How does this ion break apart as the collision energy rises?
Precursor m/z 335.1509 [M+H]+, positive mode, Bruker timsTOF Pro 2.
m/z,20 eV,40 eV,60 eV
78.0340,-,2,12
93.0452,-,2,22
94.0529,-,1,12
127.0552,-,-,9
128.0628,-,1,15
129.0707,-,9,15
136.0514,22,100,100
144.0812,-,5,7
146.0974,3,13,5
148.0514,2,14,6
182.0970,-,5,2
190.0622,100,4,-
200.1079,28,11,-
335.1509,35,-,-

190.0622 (C9H8N3O2+) rules the low-energy spectrum, and 136.0514 (C6H6N3O+) rules the high-energy one.
{"fragments": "200.1079 C13H14NO+; 190.0622 C9H8N3O2+; 148.0514 C7H6N3O+; 146.0974 C10H12N+; 136.0514 C6H6N3O+; 129.0707 C10H9+; 128.0628 C10H8+; 78.0340 C5H4N+", "formula": "C19H18N4O2", "smiles": "O=C(CCn1nc2ccccn2c1=O)N1CC=C(c2ccccc2)C1", "name": "2-[3-oxo-3-(3-phenyl-2,5-dihydro-1H-pyrrol-1-yl)propyl]-2H,3H-[1,2,4]triazolo[4,3-a]pyridin-3-one"}
